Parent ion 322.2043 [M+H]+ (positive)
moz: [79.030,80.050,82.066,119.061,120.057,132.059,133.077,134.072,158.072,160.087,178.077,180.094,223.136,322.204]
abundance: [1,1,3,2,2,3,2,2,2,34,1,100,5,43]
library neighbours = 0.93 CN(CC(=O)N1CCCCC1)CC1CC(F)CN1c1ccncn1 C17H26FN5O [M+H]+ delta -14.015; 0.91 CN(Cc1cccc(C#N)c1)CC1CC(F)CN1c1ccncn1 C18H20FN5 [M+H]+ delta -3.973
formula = C16H24FN5O
smiles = CN(CC(=O)NCC1CC1)CC1CC(F)CN1c1ccncn1
name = N-(cyclopropylmethyl)-2-({[(2S,4S)-4-fluoro-1-(pyrimidin-4-yl)pyrrolidin-2-yl]methyl}(methyl)amino)acetamide
instrument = Bruker timsTOF Pro 2
collision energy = stepped 20/40/60 eV
ccs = 178.6
